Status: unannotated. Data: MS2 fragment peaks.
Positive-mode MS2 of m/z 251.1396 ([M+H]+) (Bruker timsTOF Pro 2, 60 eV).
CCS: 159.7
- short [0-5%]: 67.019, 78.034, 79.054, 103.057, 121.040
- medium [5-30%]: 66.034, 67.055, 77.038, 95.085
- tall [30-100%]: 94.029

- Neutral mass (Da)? 250.1317
- Which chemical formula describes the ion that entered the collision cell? C13H19N2O3+
- Major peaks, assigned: 95.085 C7H11+; 94.029 C5H4NO+; 79.054 C6H7+; 77.038 C6H5+; 67.055 C5H7+; 67.019 C4H3O+; 66.034 C4H4N+
- Propose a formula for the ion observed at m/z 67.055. C5H7+
- Product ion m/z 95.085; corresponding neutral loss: C6H8N2O3
- Write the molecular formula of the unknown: C13H18N2O3
- Unsaturation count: 6
- Groups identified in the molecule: amide; phenol; alcohol; pyridine
- SMILES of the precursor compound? O=C(NC1CCC(CO)CC1)c1ncccc1O
- Which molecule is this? 3-hydroxy-N-[(1s,4s)-4-(hydroxymethyl)cyclohexyl]pyridine-2-carboxamide
